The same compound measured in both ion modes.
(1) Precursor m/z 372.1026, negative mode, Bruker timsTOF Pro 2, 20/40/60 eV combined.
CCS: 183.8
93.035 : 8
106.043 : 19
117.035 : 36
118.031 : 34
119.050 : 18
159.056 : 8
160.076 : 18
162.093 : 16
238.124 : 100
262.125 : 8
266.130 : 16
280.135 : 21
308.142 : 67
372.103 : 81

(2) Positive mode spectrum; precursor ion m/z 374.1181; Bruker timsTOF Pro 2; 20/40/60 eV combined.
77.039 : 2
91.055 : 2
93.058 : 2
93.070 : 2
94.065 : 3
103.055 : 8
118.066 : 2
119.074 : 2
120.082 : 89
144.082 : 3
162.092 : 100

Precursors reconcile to 373.1099 from 372.1026 as [M-H]-; 373.1108 from 374.1181 as [M+H]+.
{"formula": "C18H19N3O4S", "fragments": "from the [M-H]- precursor, 162.093 C10H12NO-; 160.076 C10H10NO-; 119.050 C8H7O-; 118.031 C7H4NO-; 117.035 C8H5O-", "smiles": "CC(=O)Nc1cccc(C(C)NS(=O)(=O)Cc2noc3ccccc23)c1"}
